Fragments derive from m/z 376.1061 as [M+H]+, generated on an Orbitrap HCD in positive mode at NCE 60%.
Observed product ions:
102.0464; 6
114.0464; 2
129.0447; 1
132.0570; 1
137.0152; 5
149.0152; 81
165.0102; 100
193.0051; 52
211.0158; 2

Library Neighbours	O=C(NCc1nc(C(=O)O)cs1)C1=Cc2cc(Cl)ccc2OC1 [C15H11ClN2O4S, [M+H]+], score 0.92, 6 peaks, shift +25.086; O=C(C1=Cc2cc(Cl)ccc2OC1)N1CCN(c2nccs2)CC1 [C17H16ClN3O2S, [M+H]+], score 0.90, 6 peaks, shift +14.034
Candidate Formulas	C10H20Cl2FN7O3 (-0.1 ppm), C18H18ClN3O4 (+0.6 ppm), C16H20ClF2N3OS (+1.2 ppm), C12H10F5N9 (+2.4 ppm), C12H19ClN7O3P (+3.4 ppm); 60 CHNOPSFCl formulas within 5 ppm
Formula	C18H18ClN3O4
Smiles	COC1CC(c2nnc(C)o2)N(C(=O)C2=Cc3cc(Cl)ccc3OC2)C1
